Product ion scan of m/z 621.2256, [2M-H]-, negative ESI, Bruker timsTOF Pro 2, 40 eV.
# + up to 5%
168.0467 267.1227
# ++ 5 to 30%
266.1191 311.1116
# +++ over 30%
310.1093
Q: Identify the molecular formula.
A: C15H18FNO5
Q: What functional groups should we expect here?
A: carboxylic acid; amide; methoxy; benzene ring; aryl fluoride
Q: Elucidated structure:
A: COc1cc(C(=O)NC(C(=O)O)C2CCOCC2)ccc1F
